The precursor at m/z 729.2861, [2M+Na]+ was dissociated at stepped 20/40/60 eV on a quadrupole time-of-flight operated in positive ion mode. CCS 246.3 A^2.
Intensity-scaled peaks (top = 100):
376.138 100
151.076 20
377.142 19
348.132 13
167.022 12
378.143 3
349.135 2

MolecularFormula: C18H19N5O3
For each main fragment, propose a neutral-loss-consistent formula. 376.138 C18H19N5NaO3+; 151.076 C9H11O2+
Which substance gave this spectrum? N-[(2,4-dimethoxyphenyl)methyl]-N-methyl-2-(1H-1,2,3,4-tetrazol-1-yl)benzamide
Compound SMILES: C(=O)(c1ccccc1-n1cnnn1)N(C)Cc1ccc(OC)cc1OC
